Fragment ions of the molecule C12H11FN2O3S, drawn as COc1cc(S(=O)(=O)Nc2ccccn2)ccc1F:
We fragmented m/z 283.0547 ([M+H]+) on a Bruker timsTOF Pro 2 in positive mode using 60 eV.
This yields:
large, over 30% at m/z 67.042 75.023 77.039 94.053 95.030 110.017 173.051 174.059.
